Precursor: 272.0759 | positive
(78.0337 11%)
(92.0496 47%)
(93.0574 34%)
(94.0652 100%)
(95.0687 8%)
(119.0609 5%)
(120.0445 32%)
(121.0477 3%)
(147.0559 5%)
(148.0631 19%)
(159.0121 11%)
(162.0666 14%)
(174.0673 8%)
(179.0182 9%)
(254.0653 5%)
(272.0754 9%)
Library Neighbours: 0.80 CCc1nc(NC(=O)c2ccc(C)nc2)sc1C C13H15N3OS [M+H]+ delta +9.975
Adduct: [M+H]+
Formula: C10H8F3N5O
Neutral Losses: H2O (water) to 254.0653
Smiles: Cc1ccc(C(=O)Nc2nnc(C(F)(F)F)[nH]2)cn1
Instrument: Bruker timsTOF Pro 2
Collision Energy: 40 eV
Ccs: 155.7
